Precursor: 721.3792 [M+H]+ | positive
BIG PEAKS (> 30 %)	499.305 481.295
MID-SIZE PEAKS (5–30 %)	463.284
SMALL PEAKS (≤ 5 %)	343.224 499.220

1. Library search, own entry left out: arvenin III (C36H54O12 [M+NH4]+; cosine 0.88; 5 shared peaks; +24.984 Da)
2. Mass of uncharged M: 720.3721
3. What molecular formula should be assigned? C38H56O13
4. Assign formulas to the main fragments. 499.305 C30H43O6+, 481.295 C30H41O5+, 463.284 C30H39O4+
5. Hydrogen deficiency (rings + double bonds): 11
6. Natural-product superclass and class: Terpenoids > Triterpenoids
7. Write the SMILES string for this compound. CC(=O)OC(C)(C)C=CC(=O)C(C)(O)C1C(O)CC2(C)C3CC=C4C(CC(OC5OC(CO)C(O)C(O)C5O)C(=O)C4(C)C)C3(C)C(=O)CC12C
8. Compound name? Arvenin I
9. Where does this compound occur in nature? Citrullus colocynthis, Iberis umbellata
10. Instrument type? Orbitrap ID-X
11. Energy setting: 15% (normalized)
